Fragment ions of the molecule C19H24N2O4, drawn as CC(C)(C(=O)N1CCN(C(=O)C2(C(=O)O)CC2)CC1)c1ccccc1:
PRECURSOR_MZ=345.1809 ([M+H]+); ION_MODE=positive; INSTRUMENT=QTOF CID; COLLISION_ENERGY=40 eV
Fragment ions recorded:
79.054 : 0.03 C6H7+
84.068 : 0.02 C4H8N2+
87.092 : 0.09 C4H11N2+
91.054 : 0.51
95.012 : 0.04 C5H3O2+
97.065 : 0.15 C6H9O+
113.024 : 0.06 C5H5O3+
119.086 : 1.00 C9H11+
136.076 : 0.05 C8H10NO+
152.072 : 0.02 C8H10NO2+
163.087 : 0.04 C9H11N2O+
181.098 : 0.07 C9H13N2O2+
189.035 : 0.85
199.107 : 0.04 C9H15N2O3+
206.061 : 0.05
Ion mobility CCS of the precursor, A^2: 180.1
